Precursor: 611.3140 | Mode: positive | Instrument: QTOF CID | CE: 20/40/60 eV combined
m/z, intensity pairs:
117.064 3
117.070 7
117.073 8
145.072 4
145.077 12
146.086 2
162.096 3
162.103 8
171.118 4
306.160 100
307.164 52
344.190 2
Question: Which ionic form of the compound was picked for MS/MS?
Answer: [2M+H]+
Question: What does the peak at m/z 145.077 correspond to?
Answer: C9H9N2+
Question: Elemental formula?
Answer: C19H19N3O
Question: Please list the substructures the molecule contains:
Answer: amide; benzene ring; pyridine
Question: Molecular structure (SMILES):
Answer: O=C(NCCc1c[nH]c2ncccc12)C1CCc2ccccc21
